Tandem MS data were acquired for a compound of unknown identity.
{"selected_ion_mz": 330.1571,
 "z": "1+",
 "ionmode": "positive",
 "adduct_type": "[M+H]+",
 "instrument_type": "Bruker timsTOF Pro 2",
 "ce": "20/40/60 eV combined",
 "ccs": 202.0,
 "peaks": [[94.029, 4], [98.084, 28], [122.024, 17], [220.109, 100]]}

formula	C16H19N5O3
smiles	CN1CCN(C(=O)c2cncc(O)c2)CC1c1nc(C2CC2)no1
